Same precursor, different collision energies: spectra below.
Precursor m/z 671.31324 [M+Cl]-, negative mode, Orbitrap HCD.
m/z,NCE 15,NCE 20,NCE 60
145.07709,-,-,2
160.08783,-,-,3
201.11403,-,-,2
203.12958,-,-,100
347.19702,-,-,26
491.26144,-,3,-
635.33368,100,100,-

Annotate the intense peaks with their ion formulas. 635.33368 C38H39N10-, 347.19702 C20H23N6-. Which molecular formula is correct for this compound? C38H40N10. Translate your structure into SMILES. Cc1ccc2nc(CN(CCN(Cc3nc4ccc(C)cc4[nH]3)Cc3nc4ccc(C)cc4[nH]3)Cc3nc4ccc(C)cc4[nH]3)[nH]c2c1.
